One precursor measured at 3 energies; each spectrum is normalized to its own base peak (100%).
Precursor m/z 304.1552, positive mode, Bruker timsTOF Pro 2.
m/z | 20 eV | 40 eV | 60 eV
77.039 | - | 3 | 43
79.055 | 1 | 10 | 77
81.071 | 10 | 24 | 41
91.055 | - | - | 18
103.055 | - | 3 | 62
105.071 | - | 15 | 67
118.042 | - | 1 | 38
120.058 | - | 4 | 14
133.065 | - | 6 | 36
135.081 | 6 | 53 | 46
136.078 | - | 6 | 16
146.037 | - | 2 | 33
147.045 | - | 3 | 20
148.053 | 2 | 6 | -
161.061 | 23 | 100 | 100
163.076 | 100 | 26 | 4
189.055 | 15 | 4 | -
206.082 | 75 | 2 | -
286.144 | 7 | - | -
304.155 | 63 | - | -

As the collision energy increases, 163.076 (C10H11O2+) gives way to 161.061 (C10H9O2+) as the dominant ion.
adduct	[M+H]+
fragments	206.082 C11H12NO3+, 189.055 C11H9O3+, 163.076 C10H11O2+, 161.061 C10H9O2+, 147.045 C9H7O2+, 146.037 C9H6O2+, 136.078 C8H10NO+, 135.081 C9H11O+
formula	C17H21NO4
smiles	COc1ccc2c(CC(=O)NC3CCC(O)CC3)coc2c1
